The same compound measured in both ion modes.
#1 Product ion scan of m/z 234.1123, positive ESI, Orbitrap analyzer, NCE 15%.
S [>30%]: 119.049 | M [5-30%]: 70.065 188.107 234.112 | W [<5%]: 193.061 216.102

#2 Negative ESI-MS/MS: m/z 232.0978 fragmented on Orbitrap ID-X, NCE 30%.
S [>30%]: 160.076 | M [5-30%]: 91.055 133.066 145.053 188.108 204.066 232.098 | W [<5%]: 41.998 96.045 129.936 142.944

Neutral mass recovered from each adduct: 233.1050 from 234.1123 as [M+H]+; 233.1051 from 232.0978 as [M-H]-.
Which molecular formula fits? C13H15NO3. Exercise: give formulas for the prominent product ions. from the [M+H]+ precursor, 216.102 C13H14NO2+; 188.107 C12H14NO+; 119.049 C8H7O+; 70.065 C4H8N+. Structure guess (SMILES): O=C(NC1(C(=O)O)CCC1)c1cccc(C)c1.
